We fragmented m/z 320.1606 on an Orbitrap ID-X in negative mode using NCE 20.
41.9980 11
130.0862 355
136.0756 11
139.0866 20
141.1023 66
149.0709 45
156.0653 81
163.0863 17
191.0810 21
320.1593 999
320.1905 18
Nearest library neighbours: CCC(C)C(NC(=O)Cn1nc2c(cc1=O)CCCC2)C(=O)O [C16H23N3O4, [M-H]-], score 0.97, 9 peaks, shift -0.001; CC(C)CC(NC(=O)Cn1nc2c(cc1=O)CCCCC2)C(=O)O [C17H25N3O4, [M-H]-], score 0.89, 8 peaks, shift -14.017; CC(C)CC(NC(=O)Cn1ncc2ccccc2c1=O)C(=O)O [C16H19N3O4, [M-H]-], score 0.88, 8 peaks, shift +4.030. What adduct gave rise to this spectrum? [M-H]-. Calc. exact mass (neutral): 321.1689. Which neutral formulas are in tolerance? C10H24N7O3P (+0.2 ppm), C11H23F4N3O3 (+1.0 ppm), C16H26ClF2NO (+2.4 ppm), C15H26F2NO2P (+3.0 ppm), C16H23N3O4 (-3.1 ppm); 12 CHNOPSFCl formulas within 5 ppm. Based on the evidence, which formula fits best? C16H23N3O4. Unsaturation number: 7. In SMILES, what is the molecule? C1CCc2cc(=O)n(CC(=O)NC(CC(C)C)C(=O)O)nc2C1.
